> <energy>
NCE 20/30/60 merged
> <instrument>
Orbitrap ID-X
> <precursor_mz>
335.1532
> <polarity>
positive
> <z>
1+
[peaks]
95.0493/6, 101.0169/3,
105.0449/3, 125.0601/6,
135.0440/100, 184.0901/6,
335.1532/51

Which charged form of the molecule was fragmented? [M+H]+. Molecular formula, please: C16H22N4O2S. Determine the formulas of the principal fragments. 184.0901 C8H14N3S+; 135.0440 C8H7O2+; 95.0493 C6H7O+. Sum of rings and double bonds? 8. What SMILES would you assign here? CCCCn1c(CNC(=O)c2ccc(OC)cc2)nnc1SC.
